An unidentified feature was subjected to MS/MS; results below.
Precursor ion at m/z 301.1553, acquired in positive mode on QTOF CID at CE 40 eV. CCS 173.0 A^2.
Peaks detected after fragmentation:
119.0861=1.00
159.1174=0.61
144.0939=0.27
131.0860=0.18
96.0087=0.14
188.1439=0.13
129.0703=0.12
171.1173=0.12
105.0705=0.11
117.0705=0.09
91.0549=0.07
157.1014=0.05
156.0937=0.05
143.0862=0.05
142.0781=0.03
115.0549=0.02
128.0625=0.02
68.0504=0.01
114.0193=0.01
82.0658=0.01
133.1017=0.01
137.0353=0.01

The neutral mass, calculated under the [M+H]+ assumption, is 301.1553 - 1.0073 = 300.1480 Da.
Mass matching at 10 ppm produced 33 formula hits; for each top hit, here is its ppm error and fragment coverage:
C17H20N2O3 +2.1 ppm, 100%
C15H22F2N2S +2.8 ppm, 95%
C11H21N6O2P +5.5 ppm, 99%
C15H17FN6 -6.2 ppm, 94%
C10H17FN8O2 +7.2 ppm, 99%
Of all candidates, C17H20N2O3 explains the product ions best (+2.1 ppm, RDBE 9).
Peak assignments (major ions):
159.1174 C12H15+, loss of C5H6N2O3
144.0939 C11H12+, loss of C6H9N2O3
131.0860 C10H11+, loss of C7H10N2O3
119.0861 C9H11+, loss of C8H10N2O3
96.0087 C4H2NO2+, loss of C13H19NO
Matched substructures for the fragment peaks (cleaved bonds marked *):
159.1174 *CCCC(*)c1cc(C)ccc1C
144.0939 *CCC(*)c1cc(C)ccc1C
131.0860 *CC(*)c1cc(C)ccc1C
119.0861 *C(*)c1cc(C)ccc1C
Identity: 2-{[2-(2,5-dimethylphenyl)pyrrolidin-1-yl]methyl}-1,3-oxazole-4-carboxylic acid, C17H20N2O3, structure Cc1ccc(C)c(C2CCCN2Cc2nc(C(=O)O)co2)c1.
